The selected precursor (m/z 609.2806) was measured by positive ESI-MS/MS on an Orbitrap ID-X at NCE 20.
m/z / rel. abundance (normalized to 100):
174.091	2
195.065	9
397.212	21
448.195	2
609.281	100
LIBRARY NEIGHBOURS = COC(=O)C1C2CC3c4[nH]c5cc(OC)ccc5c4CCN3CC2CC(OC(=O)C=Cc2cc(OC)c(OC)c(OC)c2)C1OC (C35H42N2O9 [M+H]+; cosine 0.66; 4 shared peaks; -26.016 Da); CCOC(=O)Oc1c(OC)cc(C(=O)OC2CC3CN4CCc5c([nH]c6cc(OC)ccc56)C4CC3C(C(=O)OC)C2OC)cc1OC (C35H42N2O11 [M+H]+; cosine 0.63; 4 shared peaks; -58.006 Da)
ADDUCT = [M+H]+
FORMULA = C33H40N2O9
PRECURSOR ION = C33H41N2O9+
FRAGMENTS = 397.212 C23H29N2O4+; 195.065 C10H11O4+
CLASS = Yohimbine alkaloids
NAME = reserpine
SMILES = COC(=O)C1C2CC3c4[nH]c5cc(OC)ccc5c4CCN3CC2CC(OC(=O)c2cc(OC)c(OC)c(OC)c2)C1OC
MAIN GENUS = Rauvolfia
